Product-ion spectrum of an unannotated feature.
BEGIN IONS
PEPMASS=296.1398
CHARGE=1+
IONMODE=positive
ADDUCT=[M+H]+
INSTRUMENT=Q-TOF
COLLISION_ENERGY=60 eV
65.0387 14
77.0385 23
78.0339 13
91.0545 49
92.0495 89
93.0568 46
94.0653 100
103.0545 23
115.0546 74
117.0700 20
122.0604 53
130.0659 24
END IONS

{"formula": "C17H17N3O2", "smiles": "Cc1ccc(C(=O)N2CCc3c(cccc3C(N)=O)C2)cn1"}
